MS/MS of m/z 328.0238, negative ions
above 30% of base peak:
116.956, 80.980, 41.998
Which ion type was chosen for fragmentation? [M-H]-. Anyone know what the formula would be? C14H16ClNO2S2. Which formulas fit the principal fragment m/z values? 116.956 C4H2ClS-, 80.980 C4HS-, 41.998 CNO-. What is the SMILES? O=C(NCCC(CCO)c1cccs1)c1ccc(Cl)s1. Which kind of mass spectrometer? Orbitrap ID-X. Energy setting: 60% (normalized).
